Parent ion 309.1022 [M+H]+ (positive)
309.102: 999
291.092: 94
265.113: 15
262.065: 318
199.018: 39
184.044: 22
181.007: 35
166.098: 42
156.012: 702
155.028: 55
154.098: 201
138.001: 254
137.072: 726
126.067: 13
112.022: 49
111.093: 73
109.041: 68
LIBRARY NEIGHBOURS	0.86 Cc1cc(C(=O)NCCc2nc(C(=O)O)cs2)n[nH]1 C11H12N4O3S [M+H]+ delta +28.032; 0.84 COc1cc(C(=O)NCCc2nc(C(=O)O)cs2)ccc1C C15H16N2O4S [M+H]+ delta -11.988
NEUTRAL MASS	308.0943
CANDIDATE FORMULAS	C13H22ClO4P (+1.6 ppm), C13H16N4O3S (+2.0 ppm), C9H20F3N2O2PS (+4.6 ppm), C19H17O2P (-5.5 ppm); 56 CHNOPSFCl formulas within 10 ppm
FORMULA	C13H16N4O3S
FRAGMENTS	262.065 C12H12N3O2S+; 156.012 C6H6NO2S+; 154.098 C7H12N3O+; 138.001 C6H4NOS+; 137.072 C7H9N2O+
SMILES	CCn1nc(C)cc1C(=O)NCCc1nc(C(=O)O)cs1
INSTRUMENT	Bruker timsTOF Pro 2
COLLISION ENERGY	20 eV
CCS	169.3
